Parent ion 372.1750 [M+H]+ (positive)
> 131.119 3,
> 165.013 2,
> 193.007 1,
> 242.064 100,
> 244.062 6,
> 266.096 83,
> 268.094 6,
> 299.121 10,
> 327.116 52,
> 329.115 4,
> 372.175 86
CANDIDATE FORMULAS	C20H22F5N (+1.3 ppm), C11H26ClN7O5 (-1.8 ppm), C20H25N3O2S (+2.6 ppm), C15H31FNO4PS (-4.9 ppm), C14H30ClN3O4S (+8.5 ppm); 69 CHNOPSFCl formulas within 10 ppm
FORMULA	C20H25N3O2S
PRECURSOR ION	C20H26N3O2S+
FRAGMENTS	327.116 C18H19N2O2S+, 266.096 C12H16N3O2S+, 242.064 C14H12NOS+
NEUTRAL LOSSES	C2H7N (dimethylamine or ethylamine) to 327.116
NAME	2-(1-{2-[(2,4-dimethylphenyl)sulfanyl]pyridin-3-yl}-N-ethylformamido)-N-ethylacetamide
SMILES	CCNC(=O)CN(CC)C(=O)c1cccnc1Sc1ccc(C)cc1C
INSTRUMENT	Bruker timsTOF Pro 2
COLLISION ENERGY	20 eV
CCS	192.3
